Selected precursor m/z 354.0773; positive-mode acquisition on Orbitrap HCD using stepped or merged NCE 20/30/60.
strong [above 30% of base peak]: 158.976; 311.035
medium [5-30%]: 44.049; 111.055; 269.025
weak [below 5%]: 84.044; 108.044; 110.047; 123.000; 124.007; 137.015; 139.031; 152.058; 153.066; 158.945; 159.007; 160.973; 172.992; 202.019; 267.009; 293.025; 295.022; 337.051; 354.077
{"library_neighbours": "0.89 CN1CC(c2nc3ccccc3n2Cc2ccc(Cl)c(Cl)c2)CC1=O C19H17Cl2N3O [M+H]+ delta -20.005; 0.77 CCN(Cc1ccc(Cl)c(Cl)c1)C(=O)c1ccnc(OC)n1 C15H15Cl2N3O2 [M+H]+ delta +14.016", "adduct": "[M+H]+", "neutral_mass": "353.0698", "candidate_formulas": "C16H17Cl2N3O2 (+0.7 ppm), C12H12FN7O3S (-1.7 ppm), C13H16N5O3PS (-3.2 ppm), C11H17Cl2F4N3O (+4.4 ppm); 58 CHNOPSFCl formulas within 5 ppm", "formula": "C16H17Cl2N3O2", "smiles": "CC(N)CC(=O)Nc1ccc(=O)n(Cc2ccc(Cl)c(Cl)c2)c1"}
